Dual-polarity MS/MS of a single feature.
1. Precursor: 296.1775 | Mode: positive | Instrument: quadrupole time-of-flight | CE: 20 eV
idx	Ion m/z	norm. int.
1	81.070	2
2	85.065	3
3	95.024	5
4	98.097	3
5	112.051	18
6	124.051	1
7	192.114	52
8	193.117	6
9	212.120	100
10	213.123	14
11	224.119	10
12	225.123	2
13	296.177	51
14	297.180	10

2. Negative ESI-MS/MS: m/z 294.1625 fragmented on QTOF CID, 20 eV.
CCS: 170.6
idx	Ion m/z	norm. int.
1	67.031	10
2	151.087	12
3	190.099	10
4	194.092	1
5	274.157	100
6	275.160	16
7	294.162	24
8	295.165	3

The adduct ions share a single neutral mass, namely 295.1702 from 296.1775 as [M+H]+, 295.1698 from 294.1625 as [M-H]-.
Q: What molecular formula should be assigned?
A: C15H22FN3O2
Q: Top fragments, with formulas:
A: from the [M-H]- precursor, 274.157 C15H20N3O2-; 190.099 C10H12N3O-; 151.087 C8H11N2O-
Q: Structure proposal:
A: O=C(NC1CCCCC1F)c1ccnn1C1CCOCC1
Q: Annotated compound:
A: rac-N-[(1R,2R)-2-fluorocyclohexyl]-1-(oxan-4-yl)-1H-pyrazole-5-carboxamide
